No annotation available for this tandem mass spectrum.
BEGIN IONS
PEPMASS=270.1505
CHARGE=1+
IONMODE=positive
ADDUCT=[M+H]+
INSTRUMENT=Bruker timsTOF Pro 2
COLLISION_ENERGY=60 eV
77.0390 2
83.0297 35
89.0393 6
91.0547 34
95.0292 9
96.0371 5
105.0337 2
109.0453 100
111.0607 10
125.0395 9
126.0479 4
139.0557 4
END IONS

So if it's [M+H]+, the molecule itself is 270.1505 - 1.0073 = 269.1432 Da.
The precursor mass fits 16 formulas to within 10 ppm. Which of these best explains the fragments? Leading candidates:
C14H20FNO3 +1.9 ppm, 100%
C10H19N7S +3.6 ppm, 22%
C17H19NO2 +6.1 ppm, 28%
C12H17F2N5 -7.4 ppm, 94%
C12H20ClN5 +9.3 ppm, 20%
Scoring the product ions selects C14H20FNO3 (mass error +1.9 ppm, RDBE 5).
Peak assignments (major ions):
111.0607 C7H8F+, loss of C7H13NO3
109.0453 C7H6F+, loss of C7H15NO3; fluorobenzyl
95.0292 C6H4F+, loss of C8H17NO3
91.0547 C7H7+, loss of C7H14FNO3
83.0297 C5H4F+, loss of C9H17NO3
These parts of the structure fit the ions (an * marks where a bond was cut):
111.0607 *c1cc(C)ccc1F
109.0453 *c1cc(C)ccc1F
95.0292 *c1ccc(F)c(*)c1
91.0547 *c1ccc(C)cc1*
Matched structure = 2-(2-fluoro-5-methylphenoxy)-N-(1-hydroxy-2-methylbutan-2-yl)acetamide, C14H20FNO3, CCC(C)(CO)NC(=O)COc1cc(C)ccc1F
